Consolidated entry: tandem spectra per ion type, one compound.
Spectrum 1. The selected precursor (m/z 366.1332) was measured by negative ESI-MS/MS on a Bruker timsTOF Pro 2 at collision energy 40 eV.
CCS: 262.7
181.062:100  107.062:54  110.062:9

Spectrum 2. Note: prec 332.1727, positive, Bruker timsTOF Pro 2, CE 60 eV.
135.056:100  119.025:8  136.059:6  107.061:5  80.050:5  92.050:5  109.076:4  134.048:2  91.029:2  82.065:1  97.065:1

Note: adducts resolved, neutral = 331.1638 from 366.1332 as [M+Cl]-, 331.1654 from 332.1727 as [M+H]+.
FORMULA	C16H21N5O3
FRAGMENTS	from the [M+Cl]- precursor, 181.062 C8H9N2O3-, 110.062 C6H8NO-, 107.062 C6H7N2-
SMILES	Cc1ccc(NC(=O)NC(c2nc(C)no2)C2CCOCC2)cn1
